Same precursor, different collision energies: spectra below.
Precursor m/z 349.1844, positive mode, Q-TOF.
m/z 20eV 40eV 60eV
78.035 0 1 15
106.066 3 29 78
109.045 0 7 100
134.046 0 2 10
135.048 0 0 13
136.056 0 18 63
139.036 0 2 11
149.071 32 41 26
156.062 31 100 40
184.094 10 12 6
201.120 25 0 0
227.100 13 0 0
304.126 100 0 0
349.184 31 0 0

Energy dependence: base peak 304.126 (C16H16F2N3O+) at low CE -> 109.045 (C7H6F+) at high CE.
adduct	[M+H]+
formula	C18H22F2N4O
name	3-[2-(2,6-difluorophenyl)-2-(dimethylamino)ethyl]-1-[1-(pyridin-3-yl)ethyl]urea
smiles	c1(C(CNC(=O)NC(C)c2cccnc2)N(C)C)c(F)cccc1F
